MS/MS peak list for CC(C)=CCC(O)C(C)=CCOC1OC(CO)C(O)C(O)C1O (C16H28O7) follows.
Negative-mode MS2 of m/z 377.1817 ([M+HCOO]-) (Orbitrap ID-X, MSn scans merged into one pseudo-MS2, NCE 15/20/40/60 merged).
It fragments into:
44.998 100
59.014 6
71.014 3
89.024 2
179.055 3
377.182 20
